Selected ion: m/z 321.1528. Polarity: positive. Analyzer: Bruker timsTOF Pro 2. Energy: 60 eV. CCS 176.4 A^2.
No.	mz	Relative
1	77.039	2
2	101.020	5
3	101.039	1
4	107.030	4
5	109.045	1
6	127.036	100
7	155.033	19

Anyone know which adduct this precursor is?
[M+H]+
State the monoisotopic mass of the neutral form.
320.1449
What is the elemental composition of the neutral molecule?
C16H18F2N4O
Structure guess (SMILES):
n1nccn1CC1CCCN(C(=O)c2cccc(C(F)F)c2)C1
